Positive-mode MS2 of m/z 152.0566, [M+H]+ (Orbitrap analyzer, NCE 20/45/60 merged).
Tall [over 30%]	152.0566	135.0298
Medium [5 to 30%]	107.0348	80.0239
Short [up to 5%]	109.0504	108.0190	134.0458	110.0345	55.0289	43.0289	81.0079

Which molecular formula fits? C5H5N5O
What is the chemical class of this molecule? Organoheterocyclic compounds / Imidazopyrimidines
SMILES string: Nc1[nH]c(=O)nc2nc[nH]c12
What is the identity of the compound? Isoxanthopterin
